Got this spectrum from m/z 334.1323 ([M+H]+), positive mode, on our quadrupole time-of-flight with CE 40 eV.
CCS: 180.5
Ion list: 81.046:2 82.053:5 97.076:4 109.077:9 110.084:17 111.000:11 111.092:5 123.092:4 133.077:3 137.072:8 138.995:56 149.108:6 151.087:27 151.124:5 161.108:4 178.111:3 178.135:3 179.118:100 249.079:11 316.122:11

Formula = C17H20ClN3O2
Name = rac-3-chloro-N-[(2R,3R)-2-(1-ethyl-1H-imidazol-2-yl)oxan-3-yl]benzamide
Smiles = CCn1ccnc1C1OCCCC1NC(=O)c1cccc(Cl)c1
